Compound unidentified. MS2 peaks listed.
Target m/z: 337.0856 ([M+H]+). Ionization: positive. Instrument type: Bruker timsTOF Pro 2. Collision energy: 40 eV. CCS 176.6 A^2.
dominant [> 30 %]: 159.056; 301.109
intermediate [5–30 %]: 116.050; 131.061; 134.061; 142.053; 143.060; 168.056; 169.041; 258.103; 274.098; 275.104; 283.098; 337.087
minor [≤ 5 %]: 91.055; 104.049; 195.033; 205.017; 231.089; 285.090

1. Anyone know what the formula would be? C18H13ClN4O
2. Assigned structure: C(Cl)(=Cc1cnn2ccccc12)c1nc2c(C)cccc2c(=O)[nH]1
